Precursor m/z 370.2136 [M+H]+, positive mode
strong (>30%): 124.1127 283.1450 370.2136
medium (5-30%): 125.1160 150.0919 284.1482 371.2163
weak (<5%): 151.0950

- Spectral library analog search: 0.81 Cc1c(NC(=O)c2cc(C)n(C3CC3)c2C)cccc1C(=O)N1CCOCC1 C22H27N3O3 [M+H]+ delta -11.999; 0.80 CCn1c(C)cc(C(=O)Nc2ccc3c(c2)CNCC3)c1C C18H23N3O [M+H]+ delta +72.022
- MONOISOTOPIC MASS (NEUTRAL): 369.2052
- Provide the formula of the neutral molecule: C21H27N3O3
- Annotated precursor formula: C21H28N3O3+
- Write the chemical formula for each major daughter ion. 283.1450 C17H19N2O2+; 150.0919 C9H12NO+; 124.1127 C8H14N+
- Elucidated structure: CCn1c(C)cc(C(=O)Nc2cccc(C(=O)N3CCOCC3)c2C)c1C
- Instrument: Bruker timsTOF Pro 2
- CE: 20 eV
- Collision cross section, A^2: 200.5
